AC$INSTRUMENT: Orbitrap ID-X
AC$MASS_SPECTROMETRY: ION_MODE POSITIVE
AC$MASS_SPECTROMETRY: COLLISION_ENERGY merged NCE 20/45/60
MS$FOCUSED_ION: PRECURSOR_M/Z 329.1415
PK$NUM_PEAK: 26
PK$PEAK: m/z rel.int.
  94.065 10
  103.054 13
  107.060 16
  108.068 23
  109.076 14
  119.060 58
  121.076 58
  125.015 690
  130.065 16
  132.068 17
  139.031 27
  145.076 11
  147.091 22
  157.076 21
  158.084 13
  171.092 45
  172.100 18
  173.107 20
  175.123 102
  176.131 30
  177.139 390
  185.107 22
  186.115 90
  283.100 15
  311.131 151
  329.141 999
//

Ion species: [M+H]+. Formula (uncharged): C19H21ClN2O. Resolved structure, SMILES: O=C(Cc1ccc(Cl)cc1)Nc1ccccc1N1CCCCC1.
